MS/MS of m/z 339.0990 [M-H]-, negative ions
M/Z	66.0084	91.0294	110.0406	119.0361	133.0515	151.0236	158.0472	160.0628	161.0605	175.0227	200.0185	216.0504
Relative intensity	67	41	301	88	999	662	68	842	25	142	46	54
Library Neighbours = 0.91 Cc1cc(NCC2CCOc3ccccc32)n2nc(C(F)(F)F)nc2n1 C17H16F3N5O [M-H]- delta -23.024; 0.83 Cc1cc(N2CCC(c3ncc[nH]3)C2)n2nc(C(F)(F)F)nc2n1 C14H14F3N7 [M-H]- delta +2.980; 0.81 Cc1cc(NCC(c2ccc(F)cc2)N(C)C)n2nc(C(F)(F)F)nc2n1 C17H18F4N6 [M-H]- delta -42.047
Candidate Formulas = C14H12F4N6 (+0.9 ppm), C19H12N6O (-2.9 ppm), C10H21ClN6O3S (-6.4 ppm), C12H14F2N8S (+9.6 ppm); 88 CHNOPSFCl formulas within 10 ppm
Formula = C14H12F4N6
Groups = pyridine, pyrimidine, trifluoromethyl, aryl fluoride
Smiles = Cc1cc(NCCc2ccc(F)cn2)n2nc(C(F)(F)F)nc2n1
Instrument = Bruker timsTOF Pro 2
Collision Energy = 60 eV
Ccs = 183.5
